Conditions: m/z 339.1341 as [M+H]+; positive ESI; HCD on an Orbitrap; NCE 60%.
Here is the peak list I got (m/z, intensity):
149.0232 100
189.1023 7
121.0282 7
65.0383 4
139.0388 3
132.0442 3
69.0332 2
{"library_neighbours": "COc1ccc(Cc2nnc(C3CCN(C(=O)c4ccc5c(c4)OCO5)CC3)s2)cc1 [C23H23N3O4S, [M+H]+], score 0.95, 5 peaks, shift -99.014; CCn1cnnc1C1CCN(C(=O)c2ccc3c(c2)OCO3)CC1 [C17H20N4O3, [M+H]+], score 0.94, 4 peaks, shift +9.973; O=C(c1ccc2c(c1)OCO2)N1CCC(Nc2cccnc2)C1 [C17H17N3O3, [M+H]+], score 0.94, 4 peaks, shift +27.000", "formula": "C19H18N2O4", "precursor_ion": "C19H19N2O4+", "fragments": "189.1023 C11H13N2O+, 149.0232 C8H5O3+, 121.0282 C7H5O2+, 65.0383 C5H5+", "groups": "amide, lactam, benzene ring", "smiles": "Cc1cc(NC(=O)c2ccc3c(c2)OCO3)ccc1N1CCCC1=O"}
